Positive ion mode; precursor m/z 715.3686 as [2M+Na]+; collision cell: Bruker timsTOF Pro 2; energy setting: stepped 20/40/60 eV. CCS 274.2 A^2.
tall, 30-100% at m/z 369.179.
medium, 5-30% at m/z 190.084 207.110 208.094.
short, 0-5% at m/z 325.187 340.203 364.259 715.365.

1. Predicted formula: C19H26N2O4
2. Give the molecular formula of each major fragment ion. 369.179 C19H26N2NaO4+, 208.094 C9H15NNaO3+, 207.110 C9H16N2NaO2+, 190.084 C9H13NNaO2+
3. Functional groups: carboxylic acid; amide; lactam; benzene ring
4. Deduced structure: Cc1ccc(C(NC(=O)CN2CCCCCCC2=O)C(=O)O)cc1C
